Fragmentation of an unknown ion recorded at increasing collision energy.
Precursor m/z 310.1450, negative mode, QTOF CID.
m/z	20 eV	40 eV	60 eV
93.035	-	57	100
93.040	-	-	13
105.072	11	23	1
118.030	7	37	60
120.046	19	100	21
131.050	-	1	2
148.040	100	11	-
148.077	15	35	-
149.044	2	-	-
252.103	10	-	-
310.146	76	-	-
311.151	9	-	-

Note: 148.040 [C8H6NO2-] is the top peak at low CE, replaced by 93.035 [C6H5O-] once the energy is high.
1. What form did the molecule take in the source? [M-H]-
2. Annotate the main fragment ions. 148.077 C9H10NO-; 148.040 C8H6NO2-; 120.046 C7H6NO-; 118.030 C7H4NO-; 105.072 C8H9-; 93.035 C6H5O-
3. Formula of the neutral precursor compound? C19H21NO3
4. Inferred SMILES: Cc1ccccc1CC(=O)NC1c2ccccc2OCC1CO
